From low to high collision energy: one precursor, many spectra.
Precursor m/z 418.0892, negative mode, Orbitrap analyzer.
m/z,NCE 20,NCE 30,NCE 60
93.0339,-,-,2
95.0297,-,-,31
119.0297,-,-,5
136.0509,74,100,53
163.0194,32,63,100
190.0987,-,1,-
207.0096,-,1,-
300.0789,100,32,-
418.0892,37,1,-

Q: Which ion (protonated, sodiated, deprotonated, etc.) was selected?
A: [M-H]-
Q: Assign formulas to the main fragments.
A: 300.0789 C15H11FN3O3-
Q: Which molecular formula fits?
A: C19H18FN3O5S
Q: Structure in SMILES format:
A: Cc1nn(C2CCS(=O)(=O)C2)c(C)c1NC(=O)c1cc(=O)c2ccc(F)cc2o1
